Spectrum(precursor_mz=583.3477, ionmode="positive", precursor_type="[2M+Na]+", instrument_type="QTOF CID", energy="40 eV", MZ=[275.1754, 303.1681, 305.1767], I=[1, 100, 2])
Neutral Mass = 280.1787
Formula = C15H24N2O3
Fragments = 303.1681 C15H24N2NaO3+
